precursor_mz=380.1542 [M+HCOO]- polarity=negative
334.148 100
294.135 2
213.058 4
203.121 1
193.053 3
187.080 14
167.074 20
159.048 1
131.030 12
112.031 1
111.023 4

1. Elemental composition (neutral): C16H19F2N5O
2. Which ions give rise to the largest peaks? 334.148 C16H18F2N5O-, 187.080 C7H9F2N4-, 167.074 C7H8FN4-
3. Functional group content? amide; tertiary amine; benzene ring
4. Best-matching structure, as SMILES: Cc1cccc(CNC(=O)CN2CCn3c(nnc3C(F)F)C2)c1
5. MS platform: Bruker timsTOF Pro 2
6. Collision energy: stepped 20/40/60 eV
7. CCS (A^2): 197.4
